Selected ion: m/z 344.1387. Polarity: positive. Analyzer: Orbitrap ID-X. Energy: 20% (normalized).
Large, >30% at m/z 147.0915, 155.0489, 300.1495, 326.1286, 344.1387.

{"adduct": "[M+H]+", "fragments": "326.1286 C21H16N3O+, 155.0489 C11H7O+, 147.0915 C9H11N2+", "formula": "C21H17N3O2", "rdbe": "15", "smiles": "Cc1nc2cccc(C)n2c(=O)c1NC(=O)c1ccc2ccccc2c1"}
